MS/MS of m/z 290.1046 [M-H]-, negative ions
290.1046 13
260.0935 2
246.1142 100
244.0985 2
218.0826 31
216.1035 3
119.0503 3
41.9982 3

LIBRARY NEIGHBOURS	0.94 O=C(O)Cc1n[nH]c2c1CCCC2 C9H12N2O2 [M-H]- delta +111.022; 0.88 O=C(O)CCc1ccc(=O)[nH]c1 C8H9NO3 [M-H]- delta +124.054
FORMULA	C15H17NO5
FRAGMENTS	246.1142 C14H16NO3-, 218.0826 C12H12NO3-, 216.1035 C13H14NO2-
NEUTRAL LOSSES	CO2 (carbon dioxide) to 246.1142
DIAGNOSTIC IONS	41.9982 = cyanate
GROUPS	carboxylic acid; amide; benzene ring
SMILES	O=C(NC(C(=O)O)c1ccc2c(c1)CCO2)C1CCCO1
INSTRUMENT	Orbitrap ID-X
COLLISION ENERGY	15% (normalized)
